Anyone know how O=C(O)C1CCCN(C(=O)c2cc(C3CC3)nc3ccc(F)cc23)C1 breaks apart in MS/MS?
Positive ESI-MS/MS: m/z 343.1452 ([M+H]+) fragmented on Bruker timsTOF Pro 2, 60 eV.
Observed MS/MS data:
strong (>30%): 146.0418 160.0562 186.0720 187.0794 188.0878
medium (5-30%): 161.0643 172.0566 185.0646
Collision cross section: 179.3
